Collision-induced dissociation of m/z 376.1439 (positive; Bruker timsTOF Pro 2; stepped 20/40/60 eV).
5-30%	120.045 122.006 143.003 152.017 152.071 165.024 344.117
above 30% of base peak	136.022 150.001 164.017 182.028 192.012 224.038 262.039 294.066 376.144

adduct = [M+H]+
formula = C17H21N5O3S
smiles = COC(=O)c1cccc(NC(=O)CSc2nnnn2C2CCCCC2)c1
